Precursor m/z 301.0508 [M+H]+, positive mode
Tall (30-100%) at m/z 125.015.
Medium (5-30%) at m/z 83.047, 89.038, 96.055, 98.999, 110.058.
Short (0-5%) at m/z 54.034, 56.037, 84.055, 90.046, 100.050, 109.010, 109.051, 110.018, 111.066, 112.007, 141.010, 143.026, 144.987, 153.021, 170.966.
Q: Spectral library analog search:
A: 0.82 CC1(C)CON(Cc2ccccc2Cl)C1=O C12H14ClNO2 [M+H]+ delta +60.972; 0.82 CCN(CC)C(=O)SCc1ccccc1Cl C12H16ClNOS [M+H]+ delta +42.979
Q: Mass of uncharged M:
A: 300.0448
Q: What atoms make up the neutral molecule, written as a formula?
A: C11H13ClN4O2S
Q: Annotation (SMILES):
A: Cc1ccc(Cl)cc1S(=O)(=O)NCCc1ncn[nH]1
Q: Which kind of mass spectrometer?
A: Orbitrap ID-X
Q: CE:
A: NCE 60
